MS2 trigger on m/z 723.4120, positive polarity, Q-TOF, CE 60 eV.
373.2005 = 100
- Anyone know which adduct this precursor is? [2M+Na]+
- Computed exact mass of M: 350.2107
- Best-fit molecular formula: C21H26N4O
- Interpreted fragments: 373.2005 C21H26N4NaO+
